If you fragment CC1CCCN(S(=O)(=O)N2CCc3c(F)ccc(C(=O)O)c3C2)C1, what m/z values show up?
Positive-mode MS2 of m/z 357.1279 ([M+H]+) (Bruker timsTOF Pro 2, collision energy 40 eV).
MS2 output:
mass <- c(84.0816, 98.0971, 103.0547, 123.0612, 149.0402, 149.0639, 150.0714, 151.0557, 160.0567, 162.0588, 167.0513, 176.0513, 178.0668, 192.0465, 194.0618, 339.1187)
height <- c(6, 58, 6, 9, 7, 3, 4, 5, 3, 15, 12, 7, 100, 2, 32, 3)
ann <- c("C5H10N+", "C6H12N+", "C8H7+", "C8H8F+", "C9H6FO+", NA, "C9H9FN+", "C9H8FO+", "C10H7FN+", "C6H12NO2S+", "C9H8FO2+", "C10H7FNO+", "C10H9FNO+", "C10H7FNO2+", "C10H9FNO2+", "C16H20FN2O3S+")
